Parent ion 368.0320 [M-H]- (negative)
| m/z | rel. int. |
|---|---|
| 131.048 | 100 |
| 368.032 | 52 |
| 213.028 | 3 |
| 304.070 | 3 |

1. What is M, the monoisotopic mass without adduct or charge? 369.0395
2. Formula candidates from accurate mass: C15H10F3N3O3S (-0.6 ppm), C20H13ClFNOS (+0.6 ppm), C8H13ClF4N5O3P (+3.3 ppm), C11H19Cl2F2NO4S (+3.5 ppm), C12H11N5O7S (+3.7 ppm); 80 CHNOPSFCl formulas within 5 ppm
3. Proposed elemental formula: C15H10F3N3O3S
4. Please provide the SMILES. NS(=O)(=O)c1ccc(-c2noc(-c3ccc(C(F)(F)F)cc3)n2)cc1
5. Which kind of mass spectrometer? Orbitrap ID-X
6. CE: merged NCE 20/45/60
